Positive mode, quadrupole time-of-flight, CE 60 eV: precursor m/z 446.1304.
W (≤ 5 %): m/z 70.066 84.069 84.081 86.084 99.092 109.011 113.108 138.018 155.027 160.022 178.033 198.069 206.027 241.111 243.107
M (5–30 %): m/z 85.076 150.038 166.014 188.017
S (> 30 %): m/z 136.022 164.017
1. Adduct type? [M+H]+
2. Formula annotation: C22H24ClN3O3S
3. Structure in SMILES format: C(=O)(CC1Sc2ccccc2NC1=O)N1CCN(CCOc2ccccc2Cl)CC1
